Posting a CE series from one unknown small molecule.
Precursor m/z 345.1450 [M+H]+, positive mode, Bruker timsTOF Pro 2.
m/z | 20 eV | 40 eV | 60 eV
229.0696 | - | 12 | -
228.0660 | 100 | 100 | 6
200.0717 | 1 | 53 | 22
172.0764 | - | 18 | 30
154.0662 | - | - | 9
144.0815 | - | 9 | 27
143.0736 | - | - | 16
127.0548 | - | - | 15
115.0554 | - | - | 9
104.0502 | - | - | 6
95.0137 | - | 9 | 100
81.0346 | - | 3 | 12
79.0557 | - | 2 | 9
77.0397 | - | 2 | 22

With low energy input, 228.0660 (C13H10NO3+) is the prominent product ion; with high energy input, 95.0137 (C5H3O2+) is.
Fragment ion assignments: 228.0660 C13H10NO3+, 200.0717 C12H10NO2+, 172.0764 C11H10NO+, 144.0815 C10H10N+, 143.0736 C10H9N+, 95.0137 C5H3O2+, 81.0346 C5H5O+, 77.0397 C6H5+. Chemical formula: C18H20N2O5. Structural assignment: Cc1ccc(C(=O)NCC(=O)OC(C)C)cc1NC(=O)c1ccco1. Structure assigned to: propan-2-yl 2-{[3-(furan-2-amido)-4-methylphenyl]formamido}acetate.
